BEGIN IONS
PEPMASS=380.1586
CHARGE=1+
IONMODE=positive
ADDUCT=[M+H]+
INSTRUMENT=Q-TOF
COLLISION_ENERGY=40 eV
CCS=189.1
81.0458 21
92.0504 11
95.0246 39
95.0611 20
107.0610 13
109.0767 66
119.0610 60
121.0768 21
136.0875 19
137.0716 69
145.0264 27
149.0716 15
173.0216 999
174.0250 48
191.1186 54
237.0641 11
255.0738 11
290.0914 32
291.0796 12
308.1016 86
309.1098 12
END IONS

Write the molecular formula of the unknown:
C19H20F3N3O2
Compound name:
rac-N-[(2R,3R)-2-[1-(cyclopropylmethyl)-1H-pyrazol-5-yl]oxolan-3-yl]-4-(difluoromethyl)-2-fluorobenzamide
Structural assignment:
O=C(NC1CCOC1c1ccnn1CC1CC1)c1ccc(C(F)F)cc1F
